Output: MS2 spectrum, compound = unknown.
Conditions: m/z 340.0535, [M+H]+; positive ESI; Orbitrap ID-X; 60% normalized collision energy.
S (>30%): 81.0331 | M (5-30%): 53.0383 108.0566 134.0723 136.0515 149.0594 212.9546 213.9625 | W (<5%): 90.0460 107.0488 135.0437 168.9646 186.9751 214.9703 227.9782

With [M+H]+ as the ion type, we get M = 340.0535 - 1.0073 = 339.0462.
The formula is C15H18BrNO3 (-2.3 ppm, RDBE 7).
Product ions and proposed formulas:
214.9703 C8H8BrO2+, loss of C7H11NO
213.9625 C8H7BrO2+, loss of C7H12NO
212.9546 C8H6BrO2+, loss of C7H13NO
149.0594 C9H9O2+, loss of C6H10BrNO
134.0723 C9H10O+, loss of C6H9BrNO2
81.0331 C5H5O+, loss of C10H14BrNO2
53.0383 C4H5+, loss of C11H14BrNO3
Taken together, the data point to CCOc1c(CNCc2ccco2)cc(Br)cc1OC (C15H18BrNO3).
